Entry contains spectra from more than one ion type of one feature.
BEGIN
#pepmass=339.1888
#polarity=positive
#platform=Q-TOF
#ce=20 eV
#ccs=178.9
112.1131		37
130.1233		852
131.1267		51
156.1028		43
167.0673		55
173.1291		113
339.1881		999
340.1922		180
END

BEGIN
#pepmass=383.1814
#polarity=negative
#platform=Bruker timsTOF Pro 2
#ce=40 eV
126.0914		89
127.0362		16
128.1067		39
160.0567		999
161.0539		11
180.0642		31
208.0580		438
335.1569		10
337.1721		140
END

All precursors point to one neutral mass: 338.1815 from 339.1888 as [M+H]+; 338.1832 from 383.1814 as [M+HCOO]-.
1. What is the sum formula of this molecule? C18H24F2N2O2
2. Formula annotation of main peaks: from the [M+HCOO]- precursor, 337.1721 C18H23F2N2O2-, 208.0580 C11H8F2NO-, 160.0567 C10H7FN-, 128.1067 C7H14NO-, 126.0914 C7H12NO-
3. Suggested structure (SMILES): CC1CC(CO)CN(C(=O)NC2CCCc3c(F)cc(F)cc32)C1
